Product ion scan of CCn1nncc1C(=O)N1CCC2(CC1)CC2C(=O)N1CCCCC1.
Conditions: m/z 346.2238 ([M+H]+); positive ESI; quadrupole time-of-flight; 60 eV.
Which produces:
136.076 253 C8H10NO+
122.097 179 C8H12N+
120.082 168 C8H10N+
112.076 151 C6H10NO+
108.081 222 C7H10N+
106.066 124 C7H8N+
103.055 132 C8H7+
94.066 125 C6H8N+
93.071 228 C7H9+
93.058 250 C6H7N+
91.055 531 C7H7+
86.097 999 C5H12N+
84.082 156 C5H10N+
81.071 150 C6H9+
79.055 149 C6H7+
77.040 397 C6H5+
